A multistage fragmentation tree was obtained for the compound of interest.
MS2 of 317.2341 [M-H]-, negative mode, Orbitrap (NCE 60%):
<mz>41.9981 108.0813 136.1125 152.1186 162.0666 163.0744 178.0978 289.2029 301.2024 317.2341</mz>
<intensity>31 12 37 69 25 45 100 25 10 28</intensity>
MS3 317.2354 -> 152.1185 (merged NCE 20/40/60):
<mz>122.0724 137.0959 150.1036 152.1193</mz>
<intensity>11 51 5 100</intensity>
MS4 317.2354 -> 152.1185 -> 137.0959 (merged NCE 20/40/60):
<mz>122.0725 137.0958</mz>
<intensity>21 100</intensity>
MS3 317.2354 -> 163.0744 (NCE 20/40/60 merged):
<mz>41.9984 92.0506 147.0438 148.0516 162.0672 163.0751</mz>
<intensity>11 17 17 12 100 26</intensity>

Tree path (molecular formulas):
C18H29N4O- -(C10H15NO)-> C8H14N3- -(CH3)-> C7H11N3-
C18H29N4O- -(C10H20N)-> C8H9N3O-
Formula: C18H30N4O
Smiles: CC1CCN(C(=O)Nc2cc(C(C)(C)C)nn2C)CC12CCC2
